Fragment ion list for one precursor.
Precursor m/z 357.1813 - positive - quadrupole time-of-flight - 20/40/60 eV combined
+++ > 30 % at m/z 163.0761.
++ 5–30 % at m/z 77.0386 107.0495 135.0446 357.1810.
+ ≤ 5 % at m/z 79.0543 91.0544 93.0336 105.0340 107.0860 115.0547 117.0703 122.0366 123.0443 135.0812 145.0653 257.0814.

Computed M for [M+H]+: 357.1813 - 1.0073 = 356.1740
Mass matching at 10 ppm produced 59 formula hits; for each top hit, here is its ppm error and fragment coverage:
C20H24N2O4 +1.2 ppm, 100%
C15H25ClN6O2 +3.6 ppm, 100%
C14H25N6O3P +4.1 ppm, 100%
Tied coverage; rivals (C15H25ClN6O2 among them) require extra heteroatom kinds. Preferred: C20H24N2O4, +1.2 ppm, RDBE 10.
Main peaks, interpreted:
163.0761 C10H11O2+, loss of C10H14N2O2
135.0446 C8H7O2+, loss of C12H18N2O2
123.0443 C7H7O2+, loss of C13H18N2O2
117.0703 C9H9+, loss of C11H16N2O4
107.0495 C7H7O+, loss of C13H18N2O3
79.0543 C6H7+, loss of C14H18N2O4
77.0386 C6H5+, loss of C14H20N2O4; phenyl
Fragment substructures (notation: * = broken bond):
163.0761 *Cc1cccc2c1OCCCO2
We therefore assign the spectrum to O=C(c1ccoc1)N1CCC(NCc2cccc3c2OCCCO3)CC1, a compound of formula C20H24N2O4.
